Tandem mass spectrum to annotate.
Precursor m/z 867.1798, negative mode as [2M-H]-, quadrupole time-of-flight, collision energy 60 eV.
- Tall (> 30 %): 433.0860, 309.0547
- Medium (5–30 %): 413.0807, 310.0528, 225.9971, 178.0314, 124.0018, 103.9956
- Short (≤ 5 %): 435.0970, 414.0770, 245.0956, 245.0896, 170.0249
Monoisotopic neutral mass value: 434.0923
Annotate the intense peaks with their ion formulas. 124.0018 C3HF3NO-, 103.9956 C3F2NO-
Calculated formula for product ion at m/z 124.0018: C3HF3NO-
Formula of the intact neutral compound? C18H18F4N2O4S
Functional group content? amide, methoxy, sulfonamide, benzene ring, trifluoromethyl, aryl fluoride
Annotation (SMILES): c1cc(OC)c(F)cc1CN(C)S(=O)(=O)c1ccc(C(=O)NCC(F)(F)F)cc1
Known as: 4-{[(3-fluoro-4-methoxyphenyl)methyl](methyl)sulfamoyl}-N-(2,2,2-trifluoroethyl)benzamide
